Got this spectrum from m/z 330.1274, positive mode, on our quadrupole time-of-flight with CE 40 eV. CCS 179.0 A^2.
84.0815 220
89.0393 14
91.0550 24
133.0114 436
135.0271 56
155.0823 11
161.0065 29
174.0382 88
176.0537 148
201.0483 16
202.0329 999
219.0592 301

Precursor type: [M+H]+
Formula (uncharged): C17H19N3O2S
Main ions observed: 219.0592 C11H11N2OS+, 202.0329 C11H8NOS+, 176.0537 C10H10NS+, 174.0382 C10H8NS+, 84.0815 C5H10N+
What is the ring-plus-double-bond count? 10
Identify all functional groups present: amide; lactam; benzene ring; thiazole
Proposed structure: C(=O)(NC1CCCCNC1=O)c1sc(C)nc1-c1ccccc1
